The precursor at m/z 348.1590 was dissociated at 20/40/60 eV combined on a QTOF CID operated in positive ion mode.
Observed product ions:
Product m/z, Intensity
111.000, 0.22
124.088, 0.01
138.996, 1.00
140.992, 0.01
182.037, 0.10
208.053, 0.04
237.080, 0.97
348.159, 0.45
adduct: [M+H]+
formula: C17H22ClN5O
groups: amide, tertiary amine, benzene ring, piperazine, aryl chloride
smiles: CCn1c(C)nnc1CN1CCN(C(=O)c2ccc(Cl)cc2)CC1
